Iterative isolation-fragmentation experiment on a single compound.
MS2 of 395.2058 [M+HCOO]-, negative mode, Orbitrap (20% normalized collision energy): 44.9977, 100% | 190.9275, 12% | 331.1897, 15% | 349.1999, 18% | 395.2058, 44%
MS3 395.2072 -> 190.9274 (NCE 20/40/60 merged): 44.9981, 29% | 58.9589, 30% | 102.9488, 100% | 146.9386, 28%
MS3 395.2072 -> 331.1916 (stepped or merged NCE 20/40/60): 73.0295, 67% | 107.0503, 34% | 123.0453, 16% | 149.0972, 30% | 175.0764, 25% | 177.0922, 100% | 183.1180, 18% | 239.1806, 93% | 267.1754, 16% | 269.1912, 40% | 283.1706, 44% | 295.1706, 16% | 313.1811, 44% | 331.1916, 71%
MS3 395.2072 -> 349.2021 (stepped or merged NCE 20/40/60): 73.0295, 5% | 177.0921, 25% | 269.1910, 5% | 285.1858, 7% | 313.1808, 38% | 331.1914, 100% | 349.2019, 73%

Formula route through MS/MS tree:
C21H31O7- -(CH4O3)-> C20H27O4-
C21H31O7- -(CH2O2)-> C20H29O5-
1. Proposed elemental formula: C20H30O5
2. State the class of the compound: Prenol lipids / Diterpenoids
3. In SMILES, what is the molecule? OC1CC2C(C)(C)CCC(O)C2(CO)C2CCC3C(=C)C(=O)C12C3O
4. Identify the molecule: kamebakaurin
